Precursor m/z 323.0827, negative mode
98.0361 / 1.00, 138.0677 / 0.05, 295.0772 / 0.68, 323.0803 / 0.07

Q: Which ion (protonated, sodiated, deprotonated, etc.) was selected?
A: [M-H]-
Q: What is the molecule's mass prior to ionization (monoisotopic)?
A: 324.0902
Q: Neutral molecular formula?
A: C13H14ClFN6O
Q: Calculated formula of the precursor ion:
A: C13H13ClFN6O-
Q: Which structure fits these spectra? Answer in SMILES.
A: C1(NC(=O)Cn2cnnn2)CCN(c2ccc(Cl)c(F)c2)C1
Q: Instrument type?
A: Bruker timsTOF Pro 2
Q: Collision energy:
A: 20 eV
Q: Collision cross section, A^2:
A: 185.1
